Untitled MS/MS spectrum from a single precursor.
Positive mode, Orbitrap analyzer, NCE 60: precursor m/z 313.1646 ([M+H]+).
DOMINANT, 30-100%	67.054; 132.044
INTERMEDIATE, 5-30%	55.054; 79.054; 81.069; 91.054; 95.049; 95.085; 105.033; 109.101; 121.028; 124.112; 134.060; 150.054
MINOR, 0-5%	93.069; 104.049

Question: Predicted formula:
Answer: C17H20N4O2
Question: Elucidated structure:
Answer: O=C(Cn1nnc2ccccc2c1=O)NCCC1=CCCCC1
